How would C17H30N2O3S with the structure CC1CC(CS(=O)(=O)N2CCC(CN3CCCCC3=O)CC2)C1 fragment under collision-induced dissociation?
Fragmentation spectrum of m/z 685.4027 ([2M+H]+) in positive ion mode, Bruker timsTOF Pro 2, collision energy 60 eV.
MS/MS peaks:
<peaks>
  <p mass="83.0860" y="9.2"/>
  <p mass="98.0969" y="38.6"/>
  <p mass="162.0584" y="4.6"/>
  <p mass="180.1386" y="13.3"/>
  <p mass="192.1258" y="11.9"/>
  <p mass="197.1651" y="100.0"/>
  <p mass="225.1064" y="4.4"/>
</peaks>
